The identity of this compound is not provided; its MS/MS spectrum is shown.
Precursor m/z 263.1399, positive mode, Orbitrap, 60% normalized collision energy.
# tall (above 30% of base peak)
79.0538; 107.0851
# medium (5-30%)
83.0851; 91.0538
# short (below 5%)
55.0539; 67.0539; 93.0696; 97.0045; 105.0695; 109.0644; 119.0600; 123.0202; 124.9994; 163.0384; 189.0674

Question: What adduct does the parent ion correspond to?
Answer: [M+H]+
Question: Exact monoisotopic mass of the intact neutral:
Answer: 262.1334
Question: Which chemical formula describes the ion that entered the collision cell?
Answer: C12H24O4P+
Question: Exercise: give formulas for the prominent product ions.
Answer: 107.0851 C8H11+, 105.0695 C8H9+, 91.0538 C7H7+, 83.0851 C6H11+, 79.0538 C6H7+, 67.0539 C5H7+, 55.0539 C4H7+
Question: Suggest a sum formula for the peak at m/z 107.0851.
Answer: C8H11+
Question: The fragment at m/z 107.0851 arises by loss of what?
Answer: C4H13O4P
Question: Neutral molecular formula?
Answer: C12H23O4P
Question: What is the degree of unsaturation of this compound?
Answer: 2
Question: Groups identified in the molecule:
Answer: ketone
Question: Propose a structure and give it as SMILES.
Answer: CCOP(=O)(CC(=O)C1CCCCC1)OCC
